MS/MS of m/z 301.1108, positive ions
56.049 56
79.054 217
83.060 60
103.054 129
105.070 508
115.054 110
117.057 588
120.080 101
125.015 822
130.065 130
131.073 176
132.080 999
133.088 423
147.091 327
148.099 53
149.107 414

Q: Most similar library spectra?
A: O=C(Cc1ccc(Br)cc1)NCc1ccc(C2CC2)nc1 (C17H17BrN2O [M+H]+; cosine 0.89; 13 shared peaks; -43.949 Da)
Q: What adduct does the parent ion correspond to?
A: [M+H]+
Q: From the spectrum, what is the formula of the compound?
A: C17H17ClN2O
Q: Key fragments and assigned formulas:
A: 149.107 C9H13N2+; 133.088 C9H11N+; 132.080 C9H10N+; 125.015 C7H6Cl+; 117.057 C8H7N+
Q: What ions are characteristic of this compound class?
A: 125.015 = chlorobenzyl
Q: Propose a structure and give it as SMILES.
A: O=C(Cc1ccc(Cl)cc1)NCc1cncc(C2CC2)c1
Q: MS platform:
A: Orbitrap ID-X
Q: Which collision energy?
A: NCE 60
